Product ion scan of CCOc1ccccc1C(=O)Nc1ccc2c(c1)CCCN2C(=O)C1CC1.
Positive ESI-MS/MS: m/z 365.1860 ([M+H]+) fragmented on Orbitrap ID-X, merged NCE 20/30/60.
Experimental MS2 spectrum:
# m/z	Int. (%)	Annotation
55.018	3	C3H3O+
91.054	5	C7H7+
93.069	13	C7H9+
95.049	3	C6H7O+
103.054	8	C8H7+
121.028	29	C7H5O2+
121.064	55	C8H9O+
131.049	12	C9H7O+
148.099	2	C9H12N2+
149.059	100	C9H9O2+
161.107	2	C10H13N2+
365.186	45	C22H25N2O3+
